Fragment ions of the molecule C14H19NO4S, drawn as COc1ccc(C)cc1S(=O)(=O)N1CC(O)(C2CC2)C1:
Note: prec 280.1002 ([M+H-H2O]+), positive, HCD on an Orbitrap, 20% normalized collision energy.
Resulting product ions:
280.100 (11.3) <C14H18NO3S+>; 203.037 (100.0); 185.027 (61.6) <C8H9O3S+>; 169.032 (22.6) <C8H9O2S+>
139.021 (18.1) <C7H7OS+>; 137.060 (35.6); 135.080 (17.0); 121.065 (18.5) <C8H9O+>
109.065 (21.1) <C7H9O+>; 95.073 (12.1) <C6H9N+>; 94.065 (35.8) <C6H8N+>; 93.070 (81.2) <C7H9+>
91.054 (19.6) <C7H7+>
